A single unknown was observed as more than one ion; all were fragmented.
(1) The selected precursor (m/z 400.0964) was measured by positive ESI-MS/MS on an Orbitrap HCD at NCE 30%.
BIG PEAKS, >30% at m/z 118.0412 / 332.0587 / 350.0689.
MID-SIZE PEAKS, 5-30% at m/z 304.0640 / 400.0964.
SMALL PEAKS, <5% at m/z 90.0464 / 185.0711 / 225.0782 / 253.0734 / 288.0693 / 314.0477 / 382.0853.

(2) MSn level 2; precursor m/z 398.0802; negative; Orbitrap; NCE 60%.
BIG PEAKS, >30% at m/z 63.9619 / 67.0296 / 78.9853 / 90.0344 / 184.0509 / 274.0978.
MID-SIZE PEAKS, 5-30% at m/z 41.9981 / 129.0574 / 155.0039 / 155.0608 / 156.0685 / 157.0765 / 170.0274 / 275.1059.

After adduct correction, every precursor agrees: 399.0891 from 400.0964 as [M+H]+, 399.0875 from 398.0802 as [M-H]-.
1. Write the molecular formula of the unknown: C19H17N3O5S
2. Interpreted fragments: from the [M+H]+ precursor, 382.0853 C19H16N3O4S+; 332.0587 C16H14NO5S+; 304.0640 C15H14NO4S+; 253.0734 C15H11NO3+; 118.0412 C8H6O+
3. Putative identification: 3-methanesulfonyl-5-{4-[(1H-pyrazol-1-yl)methyl]benzamido}benzoic acid
4. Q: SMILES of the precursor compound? CS(=O)(=O)c1cc(NC(=O)c2ccc(Cn3cccn3)cc2)cc(C(=O)O)c1
